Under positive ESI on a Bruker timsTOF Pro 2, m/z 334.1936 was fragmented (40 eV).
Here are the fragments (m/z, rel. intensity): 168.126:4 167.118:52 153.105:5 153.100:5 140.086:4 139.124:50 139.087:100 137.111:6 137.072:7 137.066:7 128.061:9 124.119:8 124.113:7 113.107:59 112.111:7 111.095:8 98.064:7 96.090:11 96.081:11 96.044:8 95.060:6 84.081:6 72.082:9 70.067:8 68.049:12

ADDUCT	[M+H]+
NEUTRAL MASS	333.1853
FORMULA	C18H24FN3O2
RDBE	8
SMILES	C(=O)(C1CC1)N1CCCN(C(=O)NCCc2cccc(F)c2)CC1
NAME	4-cyclopropanecarbonyl-N-[2-(3-fluorophenyl)ethyl]-1,4-diazepane-1-carboxamide
